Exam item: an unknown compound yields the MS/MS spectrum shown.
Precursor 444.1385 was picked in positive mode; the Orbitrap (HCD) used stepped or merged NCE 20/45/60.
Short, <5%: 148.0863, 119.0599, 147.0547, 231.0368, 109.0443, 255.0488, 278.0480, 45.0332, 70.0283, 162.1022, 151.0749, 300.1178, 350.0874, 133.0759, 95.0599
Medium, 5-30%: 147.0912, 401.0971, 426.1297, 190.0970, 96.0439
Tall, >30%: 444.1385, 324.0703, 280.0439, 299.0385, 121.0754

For [M+H]+ the neutral molecule weighs 444.1385 - 1.0073 = 443.1312.
Candidates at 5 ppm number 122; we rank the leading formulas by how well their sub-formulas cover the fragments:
C14H18FN9O7 -0.2 ppm, 100%
C22H22FN3O4S -0.6 ppm, 100%
C20H16F3N7O2 -1.2 ppm, 100%
C16H21F4N3O7 -0.8 ppm, 99%
C20H16F3N7O2 or C14H18FN9O7? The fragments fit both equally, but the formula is C20H16F3N7O2 (-1.2 ppm, RDBE 15).
Going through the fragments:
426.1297 C20H15F3N7O+, loss of water (H2O)
401.0971 C18H12F3N6O2+, loss of C2H5N
324.0703 C13H9F3N5O2+, loss of C7H8N2
299.0385 C14H5F2N4O2+, loss of C6H12FN3
280.0439 C11H5F3N5O+, loss of C9H12N2O
147.0912 C9H11N2+, loss of C11H6F3N5O2
121.0754 C7H9N2+, loss of C13H8F3N5O2
Cleavage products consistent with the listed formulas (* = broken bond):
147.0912 *CCN(CC*)c1ccccn1
The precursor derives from 1-[5-(FURAN-2-YL)-7-(TRIFLUOROMETHYL)-[1,2,4]TRIAZOLO[1,5-A]PYRIMIDINE-2-CARBONYL]-4-(PYRIDIN-2-YL)PIPERAZINE (C20H16F3N7O2), SMILES O=C(c1nc2nc(-c3ccco3)cc(C(F)(F)F)n2n1)N1CCN(c2ccccn2)CC1.
